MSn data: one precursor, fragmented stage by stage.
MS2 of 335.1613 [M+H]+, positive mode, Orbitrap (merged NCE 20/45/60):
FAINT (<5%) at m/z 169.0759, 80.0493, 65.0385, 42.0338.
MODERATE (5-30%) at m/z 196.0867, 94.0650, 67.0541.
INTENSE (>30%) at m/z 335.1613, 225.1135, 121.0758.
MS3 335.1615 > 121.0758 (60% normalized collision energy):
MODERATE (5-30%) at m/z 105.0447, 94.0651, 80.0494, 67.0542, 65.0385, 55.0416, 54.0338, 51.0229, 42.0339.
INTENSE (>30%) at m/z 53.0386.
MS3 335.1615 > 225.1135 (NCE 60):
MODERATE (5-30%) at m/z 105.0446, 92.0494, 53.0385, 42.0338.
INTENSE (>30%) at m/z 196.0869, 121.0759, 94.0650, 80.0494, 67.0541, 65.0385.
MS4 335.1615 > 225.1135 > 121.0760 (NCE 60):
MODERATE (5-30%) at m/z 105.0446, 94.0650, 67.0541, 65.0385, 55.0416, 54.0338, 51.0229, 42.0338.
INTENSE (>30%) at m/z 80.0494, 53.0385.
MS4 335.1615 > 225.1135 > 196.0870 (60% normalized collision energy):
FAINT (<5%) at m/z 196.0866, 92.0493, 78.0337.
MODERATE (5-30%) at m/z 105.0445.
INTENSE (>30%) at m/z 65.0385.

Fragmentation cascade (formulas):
C18H19N6O+ -(C11H10N4O)-> C7H9N2+
C18H19N6O+ -(C5H6N2O)-> C13H13N4+ -(C6H4N2)-> C7H9N2+
C18H19N6O+ -(C5H6N2O)-> C13H13N4+ -(CH3N)-> C12H10N3+
FORMULA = C18H18N6O
SMILES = c1cncc(-c2nc3c(c(NCc4nc(C5CC5)no4)n2)CCC3)c1
